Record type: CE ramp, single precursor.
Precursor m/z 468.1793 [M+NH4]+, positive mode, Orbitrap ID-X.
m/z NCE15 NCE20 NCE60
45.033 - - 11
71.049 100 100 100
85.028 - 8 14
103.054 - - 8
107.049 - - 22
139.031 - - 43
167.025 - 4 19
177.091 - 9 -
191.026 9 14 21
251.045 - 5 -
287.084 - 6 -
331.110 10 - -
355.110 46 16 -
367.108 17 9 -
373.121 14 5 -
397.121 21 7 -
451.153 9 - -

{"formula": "C23H27ClO7", "class": "Carbohydrates and carbohydrate conjugates", "smiles": "C1(CO)OC(c2ccc(Cl)c(Cc3ccc(OC4CCOC4)cc3)c2)C(O)C(O)C1O", "name": "Empagliflozin"}
